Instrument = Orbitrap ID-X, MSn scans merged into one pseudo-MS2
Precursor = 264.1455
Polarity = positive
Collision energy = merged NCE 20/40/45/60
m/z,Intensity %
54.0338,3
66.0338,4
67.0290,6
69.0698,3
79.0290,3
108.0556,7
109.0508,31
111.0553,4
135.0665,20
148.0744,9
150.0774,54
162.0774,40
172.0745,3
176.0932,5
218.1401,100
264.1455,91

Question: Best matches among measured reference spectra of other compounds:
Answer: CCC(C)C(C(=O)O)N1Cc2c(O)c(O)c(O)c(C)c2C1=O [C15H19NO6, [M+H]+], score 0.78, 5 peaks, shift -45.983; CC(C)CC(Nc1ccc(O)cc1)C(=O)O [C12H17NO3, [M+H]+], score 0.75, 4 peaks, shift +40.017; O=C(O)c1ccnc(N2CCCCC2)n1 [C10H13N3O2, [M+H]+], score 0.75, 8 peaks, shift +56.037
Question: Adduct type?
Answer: [M+H]+
Question: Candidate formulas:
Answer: C12H17N5O2 (0.0 ppm), C12H25NOS2 (+1.8 ppm), C7H18ClN9 (+3.2 ppm), C9H18FN5O3 (-4.3 ppm); 5 CHNOPSFCl formulas within 5 ppm
Question: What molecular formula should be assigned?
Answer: C12H17N5O2
Question: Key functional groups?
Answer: carboxylic acid; pyrimidine
Question: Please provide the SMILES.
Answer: CCCCC(Nc1cc(C)nc2ncnn12)C(=O)O
